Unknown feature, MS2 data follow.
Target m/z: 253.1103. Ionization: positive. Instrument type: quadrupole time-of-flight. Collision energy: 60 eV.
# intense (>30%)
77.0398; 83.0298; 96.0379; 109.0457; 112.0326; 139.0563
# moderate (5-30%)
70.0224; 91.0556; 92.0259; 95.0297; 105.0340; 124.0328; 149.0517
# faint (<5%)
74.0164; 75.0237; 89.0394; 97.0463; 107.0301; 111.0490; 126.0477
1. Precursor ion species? [M+H]+
2. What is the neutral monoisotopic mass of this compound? 252.1023
3. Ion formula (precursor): C11H14FN4O2+
4. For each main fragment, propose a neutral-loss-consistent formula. 139.0563 C8H8FO+, 109.0457 C7H6F+, 96.0379 C6H5F+
5. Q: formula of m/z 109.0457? C7H6F+
6. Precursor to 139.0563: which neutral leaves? C3H6N4O
7. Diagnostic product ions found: 109.0457 = fluorobenzyl
8. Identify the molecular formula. C11H13FN4O2
9. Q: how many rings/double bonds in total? 7
10. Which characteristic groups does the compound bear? alcohol; methoxy; benzene ring; aryl fluoride
11. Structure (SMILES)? COc1ccc(Cc2nnnn2CCO)cc1F
